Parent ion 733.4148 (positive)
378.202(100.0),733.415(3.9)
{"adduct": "[2M+Na]+", "formula": "C18H25N7O", "instrument": "Bruker timsTOF Pro 2", "collision_energy": "20/40/60 eV combined", "ccs": "259.6"}
